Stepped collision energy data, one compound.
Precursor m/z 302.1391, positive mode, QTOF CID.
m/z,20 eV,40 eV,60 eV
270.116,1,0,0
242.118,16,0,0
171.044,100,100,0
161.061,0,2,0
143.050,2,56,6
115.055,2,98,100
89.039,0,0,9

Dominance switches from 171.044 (C11H7O2+) to 115.055 (C9H7+) across the collision energy range.
adduct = [M+H]+
fragments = 242.118 C15H16NO2+, 171.044 C11H7O2+, 143.050 C10H7O+, 115.055 C9H7+
formula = C17H19NO4
name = methyl 2-{[3-(furan-3-yl)phenyl]formamido}-3-methylbutanoate
smiles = COC(=O)C(NC(=O)c1cccc(-c2ccoc2)c1)C(C)C
